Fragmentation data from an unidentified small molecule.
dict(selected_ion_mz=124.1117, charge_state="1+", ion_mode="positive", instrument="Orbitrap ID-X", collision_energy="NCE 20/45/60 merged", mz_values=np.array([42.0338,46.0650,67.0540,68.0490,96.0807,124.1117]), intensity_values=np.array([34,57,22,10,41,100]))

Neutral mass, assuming [M+H-H2O]+: 124.1117 + 17.0033 = 141.1150 Da.
One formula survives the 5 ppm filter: C8H15NO, -2.7 ppm off, RDBE 2.
Annotated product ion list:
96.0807 C6H10N+, loss of ethylene (C2H4)
68.0490 C4H6N+, loss of C4H8
67.0540 C5H7+, loss of C3H7N
42.0338 C2H4N+, loss of C6H10
npclassifier: Alkaloids / Ornithine alkaloids / Tropane alkaloids
Natural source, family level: Solanaceae
These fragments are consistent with Tropine, C8H15NO (CN1C2CCC1CC(O)C2).
